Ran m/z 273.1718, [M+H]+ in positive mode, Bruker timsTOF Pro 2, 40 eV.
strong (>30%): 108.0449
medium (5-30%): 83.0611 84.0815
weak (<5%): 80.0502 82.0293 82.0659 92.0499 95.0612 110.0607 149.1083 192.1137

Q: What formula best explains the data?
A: C15H20N4O
Q: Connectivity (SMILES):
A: Cc1c[nH]cc1C(=O)N1CCCCC1c1ccnn1C
